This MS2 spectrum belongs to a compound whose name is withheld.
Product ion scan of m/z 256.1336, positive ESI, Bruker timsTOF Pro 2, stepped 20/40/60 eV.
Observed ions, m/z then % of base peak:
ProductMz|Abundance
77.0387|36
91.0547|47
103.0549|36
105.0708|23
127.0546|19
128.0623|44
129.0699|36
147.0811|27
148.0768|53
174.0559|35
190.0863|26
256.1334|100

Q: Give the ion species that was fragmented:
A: [M+H-H2O]+
Q: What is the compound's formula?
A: C16H19NO3
Q: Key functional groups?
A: carboxylic acid, amide, benzene ring
Q: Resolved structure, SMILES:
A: O=C(O)c1cccc(CCNC(=O)C2CC2C2CC2)c1
